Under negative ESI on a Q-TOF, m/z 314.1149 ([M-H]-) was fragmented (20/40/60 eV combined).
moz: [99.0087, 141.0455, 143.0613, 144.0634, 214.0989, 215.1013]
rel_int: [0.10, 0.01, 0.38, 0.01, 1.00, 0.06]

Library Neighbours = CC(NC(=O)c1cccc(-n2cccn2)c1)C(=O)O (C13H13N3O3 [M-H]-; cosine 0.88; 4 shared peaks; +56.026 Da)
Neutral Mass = 315.1219
Formula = C16H17N3O4
Fragments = 214.0989 C12H12N3O-, 143.0613 C9H7N2-, 99.0087 C4H3O3-
Smiles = CCNC(=O)c1cc(NC(=O)CCC(=O)O)nc2ccccc12
